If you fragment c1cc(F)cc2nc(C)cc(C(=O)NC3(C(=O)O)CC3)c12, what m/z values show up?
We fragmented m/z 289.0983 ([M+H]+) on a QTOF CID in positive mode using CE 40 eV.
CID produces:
BEGIN PEAKS
161.064 (999)
187.068 (32)
190.067 (54)
215.062 (65)
216.069 (28)
243.094 (69)
END PEAKS
CCS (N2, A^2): 166.6
